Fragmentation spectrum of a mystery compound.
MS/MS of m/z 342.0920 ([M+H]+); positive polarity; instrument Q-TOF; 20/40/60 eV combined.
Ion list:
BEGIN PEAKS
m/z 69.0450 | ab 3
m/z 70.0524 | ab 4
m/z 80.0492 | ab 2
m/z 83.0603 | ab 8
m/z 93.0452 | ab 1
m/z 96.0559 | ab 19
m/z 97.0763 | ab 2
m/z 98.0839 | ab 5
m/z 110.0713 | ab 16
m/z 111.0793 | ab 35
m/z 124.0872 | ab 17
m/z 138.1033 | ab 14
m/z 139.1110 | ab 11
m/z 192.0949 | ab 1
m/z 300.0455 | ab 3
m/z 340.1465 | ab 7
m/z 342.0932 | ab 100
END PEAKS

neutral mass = 341.0846
precursor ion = C14H17FN3O4S+
fragments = 124.0872 C6H10N3+; 96.0559 C4H6N3+; 83.0603 C4H7N2+
formula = C14H16FN3O4S
rdbe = 8
groups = carboxylic acid, aniline nitrogen, sulfonamide, benzene ring, pyrazole, aryl fluoride
smiles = c1(NS(=O)(=O)c2cccc(C(=O)O)c2F)cn(C)nc1C(C)C
